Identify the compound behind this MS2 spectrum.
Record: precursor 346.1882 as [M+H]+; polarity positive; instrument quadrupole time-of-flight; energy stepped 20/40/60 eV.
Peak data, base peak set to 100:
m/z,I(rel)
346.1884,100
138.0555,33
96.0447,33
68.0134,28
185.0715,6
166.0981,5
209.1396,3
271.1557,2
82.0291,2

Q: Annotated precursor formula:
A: C17H24N5O3+
Q: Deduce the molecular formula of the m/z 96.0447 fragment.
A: C5H6NO+
Q: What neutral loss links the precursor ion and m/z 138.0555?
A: C10H16N4O
Q: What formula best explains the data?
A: C17H23N5O3
Q: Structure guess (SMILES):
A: CCc1noc(C)c1C(=O)N1CCN(c2nc(C)cc(OC)n2)CC1
